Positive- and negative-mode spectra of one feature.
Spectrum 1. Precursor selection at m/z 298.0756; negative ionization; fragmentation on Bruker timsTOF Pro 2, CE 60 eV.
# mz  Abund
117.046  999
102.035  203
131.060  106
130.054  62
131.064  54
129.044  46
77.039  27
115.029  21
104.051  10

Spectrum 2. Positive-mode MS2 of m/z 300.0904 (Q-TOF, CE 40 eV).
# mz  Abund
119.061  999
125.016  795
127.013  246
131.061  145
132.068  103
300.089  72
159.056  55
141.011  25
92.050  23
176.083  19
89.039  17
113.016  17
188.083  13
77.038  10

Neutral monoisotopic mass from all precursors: 299.0829 from 298.0756 as [M-H]-; 299.0831 from 300.0904 as [M+H]+.
Question: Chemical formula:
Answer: C16H14ClN3O
Question: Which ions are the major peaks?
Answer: from the [M+H]+ precursor, 159.056 C9H7N2O+; 132.068 C8H8N2+; 131.061 C8H7N2+; 125.016 C7H6Cl+; 119.061 C7H7N2+
Question: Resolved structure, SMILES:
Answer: O=C(Cn1cnc2ccccc21)NCc1ccc(Cl)cc1
